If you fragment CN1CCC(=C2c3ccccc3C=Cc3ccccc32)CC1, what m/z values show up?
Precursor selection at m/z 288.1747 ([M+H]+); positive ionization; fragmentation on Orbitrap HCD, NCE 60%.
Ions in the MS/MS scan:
strong (>30%): 58.0648 82.0647 96.0803 191.0851 215.0851
medium (5-30%): 42.0336 44.0492 67.0538 70.0647 91.0538 94.0647 97.0881 117.0694 202.0773 203.0851 204.0929
